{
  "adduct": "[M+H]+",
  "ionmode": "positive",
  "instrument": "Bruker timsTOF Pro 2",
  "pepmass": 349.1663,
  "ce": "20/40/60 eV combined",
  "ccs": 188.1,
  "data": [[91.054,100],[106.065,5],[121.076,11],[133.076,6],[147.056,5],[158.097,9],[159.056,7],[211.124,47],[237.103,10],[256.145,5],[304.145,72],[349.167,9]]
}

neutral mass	348.1586
candidate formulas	C20H20N4O2 (+1.1 ppm), C15H23F3N4S (-1.5 ppm), C9H23ClF2N8O2 (-3.0 ppm); 62 CHNOPSFCl formulas within 10 ppm
formula	C20H20N4O2
fragments	304.145 C19H18N3O+, 237.103 C15H13N2O+, 211.124 C14H15N2+, 159.056 C9H7N2O+, 133.076 C8H9N2+, 121.076 C7H9N2+, 106.065 C7H8N+, 91.054 C7H7+
name	N-{3-[benzyl(carbamoylmethyl)amino]phenyl}-1H-pyrrole-2-carboxamide
smiles	NC(=O)CN(Cc1ccccc1)c1cccc(NC(=O)c2ccc[nH]2)c1
